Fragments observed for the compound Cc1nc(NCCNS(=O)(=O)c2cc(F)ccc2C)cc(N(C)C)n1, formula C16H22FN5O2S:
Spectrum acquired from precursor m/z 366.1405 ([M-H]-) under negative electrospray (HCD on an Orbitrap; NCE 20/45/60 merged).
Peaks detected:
- 41.9980   0.12
- 79.9806   0.06 "H2NO2S-"
- 124.0561   0.31
- 125.0401   0.02
- 151.0981   0.32
- 173.0070   0.02
- 188.0178   1.00
- 194.1403   0.04 "C9H16N5-"
- 366.1398   0.93 "C16H21FN5O2S-"
